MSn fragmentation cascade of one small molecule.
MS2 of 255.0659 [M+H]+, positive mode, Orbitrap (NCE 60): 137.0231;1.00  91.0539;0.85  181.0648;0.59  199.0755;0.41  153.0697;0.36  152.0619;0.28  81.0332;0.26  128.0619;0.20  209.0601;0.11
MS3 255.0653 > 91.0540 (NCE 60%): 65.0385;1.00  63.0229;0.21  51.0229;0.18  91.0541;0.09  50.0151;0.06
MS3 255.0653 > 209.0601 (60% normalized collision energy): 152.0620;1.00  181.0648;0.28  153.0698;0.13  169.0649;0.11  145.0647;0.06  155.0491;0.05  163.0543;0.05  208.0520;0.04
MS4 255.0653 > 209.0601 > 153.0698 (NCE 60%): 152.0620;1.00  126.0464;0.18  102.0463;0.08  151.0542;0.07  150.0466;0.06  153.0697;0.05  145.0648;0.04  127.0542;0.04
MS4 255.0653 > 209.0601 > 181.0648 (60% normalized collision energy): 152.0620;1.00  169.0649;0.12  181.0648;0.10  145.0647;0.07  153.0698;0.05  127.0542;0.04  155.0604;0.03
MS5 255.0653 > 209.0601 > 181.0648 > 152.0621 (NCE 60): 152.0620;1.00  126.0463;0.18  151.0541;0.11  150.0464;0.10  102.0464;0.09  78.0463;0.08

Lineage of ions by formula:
C15H11O4+ -(C8H4O4)-> C7H7+
C15H11O4+ -(CH2O2)-> C14H9O2+ -(C2O2)-> C12H9+
C15H11O4+ -(CH2O2)-> C14H9O2+ -(CO)-> C13H9O+ -(CHO)-> C12H8+
1. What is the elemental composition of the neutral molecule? C15H10O4
2. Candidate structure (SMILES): O=C1C(=Cc2ccc(O)cc2)Oc2cc(O)ccc21
3. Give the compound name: Hispidol
